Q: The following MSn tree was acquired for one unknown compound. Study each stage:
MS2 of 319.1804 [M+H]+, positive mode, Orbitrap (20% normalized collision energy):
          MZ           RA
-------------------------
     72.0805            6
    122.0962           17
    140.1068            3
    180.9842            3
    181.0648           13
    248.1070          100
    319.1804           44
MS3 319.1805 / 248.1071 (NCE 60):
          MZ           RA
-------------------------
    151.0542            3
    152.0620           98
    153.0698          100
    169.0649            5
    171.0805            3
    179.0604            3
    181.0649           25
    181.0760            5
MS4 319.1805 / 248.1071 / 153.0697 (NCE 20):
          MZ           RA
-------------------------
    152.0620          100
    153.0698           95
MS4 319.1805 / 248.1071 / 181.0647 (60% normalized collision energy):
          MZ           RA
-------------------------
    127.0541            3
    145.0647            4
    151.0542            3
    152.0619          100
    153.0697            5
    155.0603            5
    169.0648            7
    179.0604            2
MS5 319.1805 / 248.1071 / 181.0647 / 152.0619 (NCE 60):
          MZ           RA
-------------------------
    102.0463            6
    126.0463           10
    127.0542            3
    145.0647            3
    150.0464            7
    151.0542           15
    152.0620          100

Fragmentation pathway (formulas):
C21H23N2O+, minus C4H9N gives C17H14NO+, minus C5H5NO gives C12H9+
C21H23N2O+, minus C4H9N gives C17H14NO+, minus C4H5N gives C13H9O+, minus CHO gives C12H8+
Determine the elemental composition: C21H22N2O
Enter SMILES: O=C(NCC#CCN1CCCC1)c1ccc(-c2ccccc2)cc1
